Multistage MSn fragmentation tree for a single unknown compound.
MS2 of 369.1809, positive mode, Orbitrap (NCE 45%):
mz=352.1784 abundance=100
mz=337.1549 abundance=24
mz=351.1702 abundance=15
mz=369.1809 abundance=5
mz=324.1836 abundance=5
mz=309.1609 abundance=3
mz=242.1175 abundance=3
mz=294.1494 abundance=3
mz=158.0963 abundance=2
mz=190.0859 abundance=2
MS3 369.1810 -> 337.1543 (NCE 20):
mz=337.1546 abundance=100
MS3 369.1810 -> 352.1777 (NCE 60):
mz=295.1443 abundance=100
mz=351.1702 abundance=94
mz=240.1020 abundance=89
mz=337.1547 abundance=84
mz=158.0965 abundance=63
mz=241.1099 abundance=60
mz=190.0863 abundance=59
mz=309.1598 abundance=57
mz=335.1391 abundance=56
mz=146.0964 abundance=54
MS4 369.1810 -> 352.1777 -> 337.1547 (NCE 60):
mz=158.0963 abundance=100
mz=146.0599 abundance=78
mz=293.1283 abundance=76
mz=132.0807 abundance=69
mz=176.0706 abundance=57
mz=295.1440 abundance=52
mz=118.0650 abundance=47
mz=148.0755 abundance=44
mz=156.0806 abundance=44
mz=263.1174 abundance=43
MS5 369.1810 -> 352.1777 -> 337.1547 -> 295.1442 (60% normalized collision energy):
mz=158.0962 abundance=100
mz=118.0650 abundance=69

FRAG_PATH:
C21H25N2O4+ -(CH4O)-> C20H21N2O3+
C21H25N2O4+ -(HO)-> C21H24N2O3+ -(CH3)-> C20H21N2O3+ -(C2H2O)-> C18H19N2O2+
So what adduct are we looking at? [M+H]+. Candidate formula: C21H24N2O4. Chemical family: Organoheterocyclic compounds > Quinolines and derivatives > Hydroquinolines. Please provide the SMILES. c12cc(OC)c(OC)cc1N1C(=O)CC34C=CC[N+]5([O-])CCC2C(CC3)C145.
